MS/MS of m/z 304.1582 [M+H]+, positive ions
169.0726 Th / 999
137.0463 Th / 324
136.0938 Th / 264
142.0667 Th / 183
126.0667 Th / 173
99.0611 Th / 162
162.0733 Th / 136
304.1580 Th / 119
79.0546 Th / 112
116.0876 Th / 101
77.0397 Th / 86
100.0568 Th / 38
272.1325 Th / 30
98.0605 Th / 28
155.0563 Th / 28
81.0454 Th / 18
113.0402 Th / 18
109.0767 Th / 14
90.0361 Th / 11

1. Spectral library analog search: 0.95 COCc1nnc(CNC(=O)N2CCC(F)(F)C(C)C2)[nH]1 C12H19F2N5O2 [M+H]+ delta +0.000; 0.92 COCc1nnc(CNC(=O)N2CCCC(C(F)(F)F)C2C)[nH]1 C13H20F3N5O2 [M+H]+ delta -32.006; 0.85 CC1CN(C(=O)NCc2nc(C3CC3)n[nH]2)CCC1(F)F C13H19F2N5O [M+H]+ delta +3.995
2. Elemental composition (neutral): C12H19F2N5O2
3. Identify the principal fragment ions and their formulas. 169.0726 C6H9N4O2+, 162.0733 C7H10F2NO+, 142.0667 C7H9FNO+, 137.0463 C5H5N4O+, 136.0938 C6H12F2N+, 126.0667 C5H8N3O+, 99.0611 C6H8F+, 79.0546 C6H7+
4. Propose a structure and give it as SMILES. COCc1nnc(CNC(=O)N2CCC(F)(F)CC2C)[nH]1
5. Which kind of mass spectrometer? Bruker timsTOF Pro 2
6. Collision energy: stepped 20/40/60 eV
7. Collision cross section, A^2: 170.9
